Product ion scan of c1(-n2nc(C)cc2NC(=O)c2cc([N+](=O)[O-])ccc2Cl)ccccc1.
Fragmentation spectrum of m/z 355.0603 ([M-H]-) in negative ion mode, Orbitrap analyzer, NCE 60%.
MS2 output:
155.9850 130
171.0194 219
212.0458 104
232.0636 96
245.0586 185
273.0535 999
273.0896 274 C17H11N3O-
274.0610 110
